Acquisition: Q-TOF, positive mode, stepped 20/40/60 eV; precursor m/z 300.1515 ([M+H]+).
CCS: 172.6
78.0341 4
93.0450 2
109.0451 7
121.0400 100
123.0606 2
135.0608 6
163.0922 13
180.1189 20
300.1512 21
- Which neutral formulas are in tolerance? C9H20ClF2N7 (+1.8 ppm), C15H23FNO2P (-2.7 ppm), C17H18FN3O (+2.8 ppm), C7H19F2N9S (-3.3 ppm); 24 CHNOPSFCl formulas within 10 ppm
- From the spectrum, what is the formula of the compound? C17H18FN3O
- In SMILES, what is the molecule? CC1CC(c2cccc(F)c2)N(C(=O)Nc2cccnc2)C1
